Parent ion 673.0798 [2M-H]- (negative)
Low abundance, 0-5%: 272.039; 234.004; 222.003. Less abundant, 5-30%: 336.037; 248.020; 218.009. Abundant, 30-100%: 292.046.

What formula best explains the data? C12H13F2NO6S
Give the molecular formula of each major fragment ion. 248.020 C9H8F2NO3S-, 234.004 C8H6F2NO3S-, 218.009 C8H6F2NO2S-
Compound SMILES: COc1cc(F)c(S(=O)(=O)N2CCOC(C(=O)O)C2)cc1F
What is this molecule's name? 4-(2,5-difluoro-4-methoxybenzenesulfonyl)morpholine-2-carboxylic acid
Which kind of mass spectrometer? Bruker timsTOF Pro 2
Which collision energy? 60 eV
Collision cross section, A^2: 221.5
